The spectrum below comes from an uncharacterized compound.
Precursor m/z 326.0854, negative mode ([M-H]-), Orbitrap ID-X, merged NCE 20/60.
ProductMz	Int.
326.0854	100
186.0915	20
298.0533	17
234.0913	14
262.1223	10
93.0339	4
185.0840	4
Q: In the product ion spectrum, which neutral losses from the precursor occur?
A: C2H4 (ethylene) to 298.0533
Q: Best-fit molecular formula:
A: C18H17NO3S
Q: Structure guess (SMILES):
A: C1CCc2c(oc3ccc(NS(=O)(=O)c4ccccc4)cc23)C1
